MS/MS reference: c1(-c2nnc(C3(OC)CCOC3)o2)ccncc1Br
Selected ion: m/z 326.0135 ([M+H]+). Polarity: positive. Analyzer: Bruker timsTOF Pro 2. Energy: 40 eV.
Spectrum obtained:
[91.042] 1.000
[198.951] 0.770
[225.961] 0.521 [C7H5BrN3O+]
[120.032] 0.477 [C6H4N2O+]
[119.024] 0.282 [C6H3N2O+]
[92.038] 0.135 [C5H4N2+]
[169.960] 0.092
[101.060] 0.091 [C5H9O2+]
[182.956] 0.069
[94.029] 0.043
[156.953] 0.031 [C5H4BrN+]
[71.049] 0.022 [C4H7O+]
Collision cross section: 169.2
